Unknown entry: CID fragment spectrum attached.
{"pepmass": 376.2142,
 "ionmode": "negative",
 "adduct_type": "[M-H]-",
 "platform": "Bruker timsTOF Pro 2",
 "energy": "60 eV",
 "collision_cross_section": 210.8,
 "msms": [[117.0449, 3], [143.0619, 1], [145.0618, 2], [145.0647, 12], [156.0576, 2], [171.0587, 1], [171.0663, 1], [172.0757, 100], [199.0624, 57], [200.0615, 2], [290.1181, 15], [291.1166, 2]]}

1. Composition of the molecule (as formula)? C22H27N5O
2. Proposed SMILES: CCN(Cc1ccc(C(=O)Nc2cccc(-c3n[nH]c(C)n3)c2)cc1)C(C)C
3. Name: 4-{[ethyl(propan-2-yl)amino]methyl}-N-[3-(5-methyl-1H-1,2,4-triazol-3-yl)phenyl]benzamide
